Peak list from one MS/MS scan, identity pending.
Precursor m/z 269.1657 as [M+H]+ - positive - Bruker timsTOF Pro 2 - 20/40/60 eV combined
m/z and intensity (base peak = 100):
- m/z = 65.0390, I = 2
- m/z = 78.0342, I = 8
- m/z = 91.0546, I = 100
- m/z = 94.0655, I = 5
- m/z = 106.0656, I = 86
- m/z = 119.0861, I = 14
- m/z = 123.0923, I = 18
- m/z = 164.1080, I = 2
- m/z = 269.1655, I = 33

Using [M+H]+, the arithmetic 269.1657 - 1.0073 gives 268.1584 Da for M.
formula_candidates=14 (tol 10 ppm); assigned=C17H20N2O; error=+3.2 ppm; rdbe=9
Going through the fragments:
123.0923 C7H11N2+, loss of C10H10O
119.0861 C9H11+, loss of C8H10N2O
106.0656 C7H8N+, loss of C10H13NO
94.0655 C6H8N+, loss of C11H13NO
91.0546 C7H7+, loss of C10H14N2O; benzyl/tropylium
78.0342 C5H4N+, loss of C12H17NO
Bond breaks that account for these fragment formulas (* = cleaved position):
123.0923 *NCCc1ccccn1
119.0861 *C(CC)c1ccccc1
106.0656 *CCc1ccccn1
94.0655 *Cc1ccccn1
Verdict: CCC(C(=O)NCCc1ccccn1)c1ccccc1 (formula C17H20N2O).
